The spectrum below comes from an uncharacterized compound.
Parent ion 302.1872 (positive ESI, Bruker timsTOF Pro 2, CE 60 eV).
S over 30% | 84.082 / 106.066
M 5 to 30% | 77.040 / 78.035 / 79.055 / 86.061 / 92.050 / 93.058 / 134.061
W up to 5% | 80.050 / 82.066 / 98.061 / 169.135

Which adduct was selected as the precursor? [M+H]+. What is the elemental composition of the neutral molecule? C17H23N3O2. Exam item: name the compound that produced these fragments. 1-{1-[3-(pyridin-3-yl)propanoyl]piperidin-3-yl}pyrrolidin-2-one. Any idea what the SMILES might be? O=C(CCc1cccnc1)N1CCCC(N2CCCC2=O)C1.
